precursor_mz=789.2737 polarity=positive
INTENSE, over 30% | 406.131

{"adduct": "[2M+Na]+", "formula": "C19H21N5O2S", "fragments": "406.131 C19H21N5NaO2S+", "rdbe": "12", "instrument": "Bruker timsTOF Pro 2", "collision_energy": "20/40/60 eV combined", "ccs": "273.5"}
